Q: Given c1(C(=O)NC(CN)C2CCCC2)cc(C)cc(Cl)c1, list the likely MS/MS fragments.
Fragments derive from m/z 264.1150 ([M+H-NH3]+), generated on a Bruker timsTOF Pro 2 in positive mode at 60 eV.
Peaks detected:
125.016 999
89.040 285
152.027 275
72.986 157
143.028 124
98.999 102
Ion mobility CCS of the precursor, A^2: 163.6
